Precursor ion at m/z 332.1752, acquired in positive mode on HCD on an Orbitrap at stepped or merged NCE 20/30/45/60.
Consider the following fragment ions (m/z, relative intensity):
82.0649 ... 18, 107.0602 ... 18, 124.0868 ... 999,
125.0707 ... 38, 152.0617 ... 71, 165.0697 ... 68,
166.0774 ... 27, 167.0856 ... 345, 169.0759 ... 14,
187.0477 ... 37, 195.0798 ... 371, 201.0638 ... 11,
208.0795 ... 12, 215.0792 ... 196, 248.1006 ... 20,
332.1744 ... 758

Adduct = [M+H]+
Fragments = 167.0856 C13H11+, 165.0697 C13H9+, 124.0868 C6H10N3+
Formula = C21H21N3O
Rdbe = 13
Groups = amide; benzene ring; pyrimidine
Smiles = c1(C)cc(C)nc(NC(=O)CC(c2ccccc2)c2ccccc2)n1
